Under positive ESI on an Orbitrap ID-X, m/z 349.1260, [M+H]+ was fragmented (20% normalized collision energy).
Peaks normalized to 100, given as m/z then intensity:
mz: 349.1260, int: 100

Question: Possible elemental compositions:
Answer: C20H14F2N4 (+0.2 ppm), C9H19F3N6O3S (-1.2 ppm), C13H20F4O6 (-2.5 ppm), C10H24N2O9S (-4.4 ppm), C12H27ClFN2O2PS (-4.6 ppm); 43 CHNOPSFCl formulas within 5 ppm
Question: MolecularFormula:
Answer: C20H14F2N4
Question: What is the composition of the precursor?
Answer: C20H15F2N4+
